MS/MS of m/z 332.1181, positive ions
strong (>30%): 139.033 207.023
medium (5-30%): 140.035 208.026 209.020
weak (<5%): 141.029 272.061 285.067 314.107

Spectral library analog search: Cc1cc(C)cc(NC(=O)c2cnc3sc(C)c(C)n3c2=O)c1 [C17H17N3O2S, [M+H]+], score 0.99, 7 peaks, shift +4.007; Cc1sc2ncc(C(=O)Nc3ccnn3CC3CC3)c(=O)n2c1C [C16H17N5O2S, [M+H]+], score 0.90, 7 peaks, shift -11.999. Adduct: [M+H]+. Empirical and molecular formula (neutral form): C15H17N5O2S. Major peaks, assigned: 314.107 C15H16N5OS+, 207.023 C9H7N2O2S+, 139.033 C6H7N2S+. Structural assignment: CCCc1cc(NC(=O)c2cnc3sc(C)c(C)n3c2=O)n[nH]1. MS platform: Bruker timsTOF Pro 2. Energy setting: 40 eV. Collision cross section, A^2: 179.1.
